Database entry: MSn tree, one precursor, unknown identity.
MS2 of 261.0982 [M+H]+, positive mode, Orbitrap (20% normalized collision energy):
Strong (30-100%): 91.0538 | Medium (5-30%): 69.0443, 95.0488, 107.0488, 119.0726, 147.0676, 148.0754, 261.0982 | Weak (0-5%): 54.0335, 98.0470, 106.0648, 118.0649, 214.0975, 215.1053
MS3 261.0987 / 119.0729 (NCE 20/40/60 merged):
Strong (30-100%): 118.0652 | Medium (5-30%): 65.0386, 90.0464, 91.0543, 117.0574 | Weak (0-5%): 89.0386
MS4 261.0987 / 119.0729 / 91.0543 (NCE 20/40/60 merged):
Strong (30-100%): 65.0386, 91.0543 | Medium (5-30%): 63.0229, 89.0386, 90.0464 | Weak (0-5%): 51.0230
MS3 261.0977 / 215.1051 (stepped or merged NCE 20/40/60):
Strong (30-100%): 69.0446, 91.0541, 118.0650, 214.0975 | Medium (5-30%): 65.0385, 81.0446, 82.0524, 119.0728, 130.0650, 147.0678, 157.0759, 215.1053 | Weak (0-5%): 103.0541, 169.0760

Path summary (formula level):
C12H13N4O3+, minus C4H4N3O3 gives C8H9N+, minus CH2N gives C7H7+
C12H13N4O3+, minus NO2 gives C12H13N3O+
Which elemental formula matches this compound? C12H12N4O3
Which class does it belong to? Allyl-type 1,3-dipolar organic compounds / Organic nitro compounds
Can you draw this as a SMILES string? O=C(Cn1ccnc1[N+](=O)[O-])NCc1ccccc1
Any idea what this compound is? Benznidazole
